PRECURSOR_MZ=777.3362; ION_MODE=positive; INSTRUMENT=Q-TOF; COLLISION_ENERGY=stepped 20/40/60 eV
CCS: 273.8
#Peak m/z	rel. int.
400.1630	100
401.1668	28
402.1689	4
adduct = [2M+Na]+
formula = C22H23N3O3
precursor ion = C44H46N6NaO6+
